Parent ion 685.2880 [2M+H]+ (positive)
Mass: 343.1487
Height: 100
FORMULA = C19H22N2O2S
INSTRUMENT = Bruker timsTOF Pro 2
COLLISION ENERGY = 40 eV
CCS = 262.5
